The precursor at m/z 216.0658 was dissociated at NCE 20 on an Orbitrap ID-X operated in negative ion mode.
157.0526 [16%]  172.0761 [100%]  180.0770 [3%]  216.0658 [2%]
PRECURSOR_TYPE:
[M-H]-
Monoisotopic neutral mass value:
217.0739
Formula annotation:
C12H11NO3
Annotate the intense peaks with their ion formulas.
172.0761 C11H10NO-; 157.0526 C10H7NO-
Tentative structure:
COc1cccc(-c2c[nH]cc2C(=O)O)c1
